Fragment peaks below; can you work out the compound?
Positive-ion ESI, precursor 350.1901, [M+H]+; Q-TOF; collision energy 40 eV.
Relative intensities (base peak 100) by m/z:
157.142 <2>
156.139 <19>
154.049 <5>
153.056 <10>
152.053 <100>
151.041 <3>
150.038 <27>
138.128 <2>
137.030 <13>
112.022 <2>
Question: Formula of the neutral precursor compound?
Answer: C18H27N3O2S
Question: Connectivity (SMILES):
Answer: Cc1cnc(C(NC(=O)N2CCC(C3CCCO3)CC2)C2CC2)s1
